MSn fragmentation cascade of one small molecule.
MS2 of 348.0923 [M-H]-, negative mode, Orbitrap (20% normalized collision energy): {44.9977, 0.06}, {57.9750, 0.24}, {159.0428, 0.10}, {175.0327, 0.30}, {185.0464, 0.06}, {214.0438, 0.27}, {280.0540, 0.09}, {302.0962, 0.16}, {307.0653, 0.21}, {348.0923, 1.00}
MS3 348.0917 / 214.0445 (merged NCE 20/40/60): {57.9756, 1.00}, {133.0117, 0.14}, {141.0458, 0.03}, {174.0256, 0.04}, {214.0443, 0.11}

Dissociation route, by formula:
C18H14N5OS-, minus C7H6N2O gives C11H8N3S-
1. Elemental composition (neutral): C18H15N5OS
2. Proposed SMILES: c1(CNC(=O)c2cccnc2)c(-c2ccccc2)nc2sc(C)nn12
3. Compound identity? N-({2-METHYL-6-PHENYLIMIDAZO[2,1-B][1,3,4]THIADIAZOL-5-YL}METHYL)PYRIDINE-3-CARBOXAMIDE
